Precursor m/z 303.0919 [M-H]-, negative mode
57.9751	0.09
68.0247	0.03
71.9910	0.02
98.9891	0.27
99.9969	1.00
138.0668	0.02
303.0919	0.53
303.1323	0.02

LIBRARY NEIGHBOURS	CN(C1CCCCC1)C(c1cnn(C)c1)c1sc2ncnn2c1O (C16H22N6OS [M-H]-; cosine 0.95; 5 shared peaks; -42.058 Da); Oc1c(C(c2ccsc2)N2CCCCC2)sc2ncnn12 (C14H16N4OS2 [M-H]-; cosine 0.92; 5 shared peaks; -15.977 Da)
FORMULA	C14H16N4O2S
SMILES	Cc1ccc(C(c2sc3ncnn3c2O)N2CCCC2)o1
INSTRUMENT	Orbitrap ID-X
COLLISION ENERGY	stepped or merged NCE 20/30/60
